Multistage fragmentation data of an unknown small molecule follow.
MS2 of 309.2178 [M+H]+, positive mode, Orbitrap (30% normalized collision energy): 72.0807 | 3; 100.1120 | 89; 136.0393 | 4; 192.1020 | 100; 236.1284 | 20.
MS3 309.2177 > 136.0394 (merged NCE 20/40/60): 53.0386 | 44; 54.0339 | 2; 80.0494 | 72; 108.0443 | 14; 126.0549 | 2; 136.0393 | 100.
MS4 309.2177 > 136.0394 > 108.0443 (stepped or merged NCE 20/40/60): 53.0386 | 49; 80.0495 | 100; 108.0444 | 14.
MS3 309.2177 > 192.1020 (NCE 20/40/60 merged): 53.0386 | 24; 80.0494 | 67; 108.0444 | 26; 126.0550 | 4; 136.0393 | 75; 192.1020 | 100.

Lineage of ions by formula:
C17H29N2O3+ -(C10H23NO)-> C7H6NO2+ -(CO)-> C6H6NO+
C17H29N2O3+ -(C6H15NO)-> C11H14NO2+
Q: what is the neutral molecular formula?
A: C17H28N2O3
Q: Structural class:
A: Benzoic acids and derivatives
Q: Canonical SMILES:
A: CCCCOc1cc(C(=O)OCCN(CC)CC)ccc1N
Q: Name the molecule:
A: Oxybuprocaine
